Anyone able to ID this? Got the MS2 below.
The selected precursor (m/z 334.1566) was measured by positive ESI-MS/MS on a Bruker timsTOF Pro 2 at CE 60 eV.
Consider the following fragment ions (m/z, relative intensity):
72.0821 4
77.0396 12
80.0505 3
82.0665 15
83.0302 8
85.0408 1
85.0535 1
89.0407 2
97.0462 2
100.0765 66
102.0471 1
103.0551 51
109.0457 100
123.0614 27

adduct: [M+H]+
neutral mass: 333.1489
fragments: 123.0614 C8H8F+; 109.0457 C7H6F+; 100.0765 C5H10NO+
diagnostic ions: 109.0457 = fluorobenzyl, 100.0765 = methylene-morpholinium
formula: C17H20FN3O3
rdbe: 9
smiles: Cc1noc(C2C(C)OCCN2C(=O)CCc2ccc(F)cc2)n1
